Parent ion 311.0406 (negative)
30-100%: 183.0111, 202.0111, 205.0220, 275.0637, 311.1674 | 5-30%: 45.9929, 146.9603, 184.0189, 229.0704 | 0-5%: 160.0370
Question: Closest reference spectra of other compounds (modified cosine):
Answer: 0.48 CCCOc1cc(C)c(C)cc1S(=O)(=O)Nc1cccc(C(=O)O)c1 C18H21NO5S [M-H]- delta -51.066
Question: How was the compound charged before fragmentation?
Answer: [M+Cl]-
Question: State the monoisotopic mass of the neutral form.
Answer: 276.0722
Question: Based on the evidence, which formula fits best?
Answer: C11H11F3N2O3
Question: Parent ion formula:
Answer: C11H11ClF3N2O3-
Question: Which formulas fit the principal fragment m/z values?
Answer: 275.0637 C11H10F3N2O3-; 160.0370 C7H5F3N-; 45.9929 NO2-
Question: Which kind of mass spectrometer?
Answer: Orbitrap ID-X
Question: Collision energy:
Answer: NCE 45
